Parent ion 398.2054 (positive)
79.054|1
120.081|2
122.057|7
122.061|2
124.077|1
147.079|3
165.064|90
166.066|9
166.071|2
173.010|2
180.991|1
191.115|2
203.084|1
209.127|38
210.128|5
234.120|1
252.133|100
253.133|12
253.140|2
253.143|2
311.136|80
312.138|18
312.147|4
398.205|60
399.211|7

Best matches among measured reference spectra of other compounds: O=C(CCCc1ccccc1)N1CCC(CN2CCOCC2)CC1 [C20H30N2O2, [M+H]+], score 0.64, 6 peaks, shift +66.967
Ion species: [M+Na]+
Possible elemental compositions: C20H29N3O4 (+1.0 ppm), C18H34FN3S2 (-4.4 ppm), C13H26FN9O3 (+5.1 ppm); 40 CHNOPSFCl formulas within 10 ppm
Formula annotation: C20H29N3O4
Identify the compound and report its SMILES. Cc1ccc2c(c1C)OCC2NC(=O)N1CCCC(O)(CC(=O)N(C)C)C1
Which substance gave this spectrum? N-(6,7-dimethyl-2,3-dihydro-1-benzofuran-3-yl)-3-[(dimethylcarbamoyl)methyl]-3-hydroxypiperidine-1-carboxamide
Which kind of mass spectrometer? Bruker timsTOF Pro 2
Energy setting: 40 eV
CCS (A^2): 188.5
